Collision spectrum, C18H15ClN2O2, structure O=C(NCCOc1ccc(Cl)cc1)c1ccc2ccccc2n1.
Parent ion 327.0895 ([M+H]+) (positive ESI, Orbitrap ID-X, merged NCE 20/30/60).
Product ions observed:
peakList <- data.frame(mz = c(128.0493, 146.0598, 155.0256, 155.0601, 174.0548, 199.0863, 309.0786, 327.0887),
  intensity = c(28, 100, 16, 11, 14, 44, 16, 75))
